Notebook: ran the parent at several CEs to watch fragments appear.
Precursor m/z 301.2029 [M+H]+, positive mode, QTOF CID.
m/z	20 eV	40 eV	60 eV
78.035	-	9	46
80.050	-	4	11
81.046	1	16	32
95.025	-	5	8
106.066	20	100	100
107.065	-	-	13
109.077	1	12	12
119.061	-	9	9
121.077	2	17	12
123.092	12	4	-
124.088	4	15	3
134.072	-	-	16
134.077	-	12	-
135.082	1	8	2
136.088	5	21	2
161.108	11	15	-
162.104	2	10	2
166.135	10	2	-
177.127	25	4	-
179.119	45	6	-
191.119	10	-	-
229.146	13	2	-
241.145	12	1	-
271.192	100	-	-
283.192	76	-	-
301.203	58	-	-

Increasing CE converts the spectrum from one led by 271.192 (C16H23N4+) to one led by 106.066 (C7H8N+).
Which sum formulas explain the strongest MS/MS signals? 283.192 C17H23N4+; 271.192 C16H23N4+; 241.145 C14H17N4+; 229.146 C13H17N4+; 179.119 C10H15N2O+; 161.108 C10H13N2+; 136.088 C7H10N3+; 134.072 C7H8N3+. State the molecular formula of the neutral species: C17H24N4O. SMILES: CC(NC1CCOC1c1ccnn1C(C)C)c1ccccn1.
